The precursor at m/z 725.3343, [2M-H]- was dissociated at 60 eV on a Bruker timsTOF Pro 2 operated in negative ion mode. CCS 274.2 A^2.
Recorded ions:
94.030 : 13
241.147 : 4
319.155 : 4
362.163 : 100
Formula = C20H21N5O2
Fragments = 362.163 C20H20N5O2-, 241.147 C14H17N4-, 94.030 C5H4NO-
Smiles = O=C(Nc1ccc(-c2nnc3n2CCCCCC3)cc1)c1ccc(=O)[nH]c1
Name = 6-oxo-N-(4-{5H,6H,7H,8H,9H,10H-[1,2,4]triazolo[4,3-a]azocin-3-yl}phenyl)-1,6-dihydropyridine-3-carboxamide
